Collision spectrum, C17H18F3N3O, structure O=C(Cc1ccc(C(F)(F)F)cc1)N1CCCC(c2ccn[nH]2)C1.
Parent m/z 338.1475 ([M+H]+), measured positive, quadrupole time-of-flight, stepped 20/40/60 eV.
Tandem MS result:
# Faint (0-5%)
167.0309 [C9H5F2O+]
# Moderate (5-30%)
320.1375 [C17H17F3N3+]; 318.1421 [C17H18F2N3O+]; 150.1031 [C8H12N3+]; 135.0922 [C8H11N2+]; 123.0922 [C7H11N2+]; 109.0451 [C7H6F+]; 83.0607 [C4H7N2+]; 81.0451 [C4H5N2+]; 70.0655 [C4H8N+]
# Intense (30-100%)
338.1488 [C17H19F3N3O+]; 159.0423 [C8H6F3+]; 152.1189
